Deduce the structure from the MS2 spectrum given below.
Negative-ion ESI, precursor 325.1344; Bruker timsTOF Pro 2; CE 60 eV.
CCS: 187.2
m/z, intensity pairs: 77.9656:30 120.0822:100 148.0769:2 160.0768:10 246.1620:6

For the [M-H]- case the neutral comes to 325.1344 + 1.0073 = 326.1417 Da.
A 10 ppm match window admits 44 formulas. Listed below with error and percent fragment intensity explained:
C14H22N4O3S +1.3 ppm, 100%
C11H23FN4O4S -2.2 ppm, 92%
C12H27N2O4PS -3.8 ppm, 92%
The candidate C14H22N4O3S wins on explained fragment intensity; error +1.3 ppm, RDBE 6.
Product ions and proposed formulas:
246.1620 C14H20N3O-, loss of HNO2S
160.0768 C10H10NO-, loss of C4H11N3O2S
120.0822 C8H10N-, loss of C6H11N3O3S
77.9656 NO2S-, loss of C14H21N3O
Annotation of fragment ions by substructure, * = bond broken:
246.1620 *N1CCN(CC(=O)Nc2cc(C)cc(C)c2)CC1
160.0768 *CC(=O)Nc1cc(C)cc(C)c1
120.0822 *Nc1cc(C)cc(C)c1
77.9656 *S(N)(=O)=O
Formula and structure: C14H22N4O3S; Cc1cc(C)cc(NC(=O)CN2CCN(S(N)(=O)=O)CC2)c1
